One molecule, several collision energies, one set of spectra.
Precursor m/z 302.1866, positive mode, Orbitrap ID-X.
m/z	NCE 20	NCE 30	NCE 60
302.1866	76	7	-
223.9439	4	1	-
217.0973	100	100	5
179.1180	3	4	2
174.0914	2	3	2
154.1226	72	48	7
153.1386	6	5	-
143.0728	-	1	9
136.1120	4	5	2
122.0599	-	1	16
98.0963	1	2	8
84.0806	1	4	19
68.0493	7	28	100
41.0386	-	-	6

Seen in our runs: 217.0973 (C12H13N2O2+) tops the low-energy scan, 68.0493 (C4H6N+) tops the high-energy scan.
Adduct: [M+H]+. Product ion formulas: 217.0973 C12H13N2O2+; 122.0599 C7H8NO+; 84.0806 C5H10N+; 68.0493 C4H6N+. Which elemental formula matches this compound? C17H23N3O2. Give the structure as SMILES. COc1ccc(NC(=O)NCC#CCN2CCCCC2)cc1.
